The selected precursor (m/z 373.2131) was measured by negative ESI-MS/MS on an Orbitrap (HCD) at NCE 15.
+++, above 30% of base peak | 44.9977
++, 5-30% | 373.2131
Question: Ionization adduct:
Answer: [M+HCOO]-
Question: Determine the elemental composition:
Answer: C20H28N2O2
Question: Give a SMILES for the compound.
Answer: CC1(C)CC(NC(=O)NC2CCOC(C3CC3)C2)c2ccccc21
Question: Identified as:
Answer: 1-(2-cyclopropyloxan-4-yl)-3-(3,3-dimethyl-2,3-dihydro-1H-inden-1-yl)urea
